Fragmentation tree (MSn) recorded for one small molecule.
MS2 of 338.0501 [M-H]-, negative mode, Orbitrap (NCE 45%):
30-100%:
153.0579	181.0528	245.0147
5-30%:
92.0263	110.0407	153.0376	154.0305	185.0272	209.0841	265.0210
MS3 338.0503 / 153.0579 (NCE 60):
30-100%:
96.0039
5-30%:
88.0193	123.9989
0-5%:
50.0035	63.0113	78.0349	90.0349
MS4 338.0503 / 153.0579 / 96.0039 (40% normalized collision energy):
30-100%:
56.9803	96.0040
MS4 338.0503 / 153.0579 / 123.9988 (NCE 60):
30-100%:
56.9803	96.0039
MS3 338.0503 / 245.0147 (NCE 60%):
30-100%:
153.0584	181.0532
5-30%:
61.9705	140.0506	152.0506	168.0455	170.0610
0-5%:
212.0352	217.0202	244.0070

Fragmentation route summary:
C15H13FNO5S-, minus C3H6FO2 gives C12H7NO3S-
FORMULA: C15H14FNO5S
SMILES: c1cc(NS(=O)(=O)c2cccc(OCC)c2)c(F)cc1C(=O)O
